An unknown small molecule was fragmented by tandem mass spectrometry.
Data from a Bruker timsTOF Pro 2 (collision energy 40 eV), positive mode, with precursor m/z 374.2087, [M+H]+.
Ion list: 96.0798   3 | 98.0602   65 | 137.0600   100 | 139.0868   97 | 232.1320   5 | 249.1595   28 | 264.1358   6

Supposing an [M+H]+ ion, M works out to 374.2087 - 1.0073 = 373.2014 Da.
Considering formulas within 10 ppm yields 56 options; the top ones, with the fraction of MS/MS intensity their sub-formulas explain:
C17H28FN3O5 +0.3 ppm, 98%
C18H24FN7O -3.3 ppm, 100%
C20H27N3O4 +3.4 ppm, 100%
C15H28ClN7O2 +5.7 ppm, 100%
C14H28N7O3P +6.2 ppm, 100%
Candidate C20H27N3O4 preferred (+3.4 ppm, RDBE 9); candidates such as C18H24FN7O achieve the same coverage only with more heteroatom kinds.
Assigned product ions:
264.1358 C13H18N3O3+, loss of C7H10O
249.1595 C14H21N2O2+, loss of C6H7NO2
232.1320 C14H18NO2+, loss of C6H10N2O2
139.0868 C7H11N2O+, loss of C13H17NO3
137.0600 C8H9O2+, loss of C12H19N3O2
98.0602 C5H8NO+, loss of C15H20N2O3
96.0798 C6H10N+, loss of C14H18N2O4
Product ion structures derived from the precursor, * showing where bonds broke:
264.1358 *C(=O)N1CC2CCC1CN2C(=O)C1CCCC(=O)N1
249.1595 *N1CC2CCC1CN2C(=O)c1cc(C)c(CC)o1
232.1320 *CC1CCC(*)CN1C(=O)c1cc(C)c(CC)o1
137.0600 *C(=O)c1cc(C)c(CC)o1
Hence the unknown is CCc1oc(C(=O)N2CC3CCC2CN3C(=O)C2CCCC(=O)N2)cc1C, corresponding to C20H27N3O4.
